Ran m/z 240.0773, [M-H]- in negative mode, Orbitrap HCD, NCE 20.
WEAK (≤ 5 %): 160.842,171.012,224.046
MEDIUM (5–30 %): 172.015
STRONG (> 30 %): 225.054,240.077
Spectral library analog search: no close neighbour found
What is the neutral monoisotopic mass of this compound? 241.0851
Formula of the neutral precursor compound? C13H11N3O2
Major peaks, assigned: 225.054 C12H7N3O2-, 224.046 C12H6N3O2-
How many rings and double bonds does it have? 10
Functional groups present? lactam; methoxy; benzene ring; imidazole
Enter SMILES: COc1ccc2c(c1)C(=Cc1cnc[nH]1)C(=O)N2
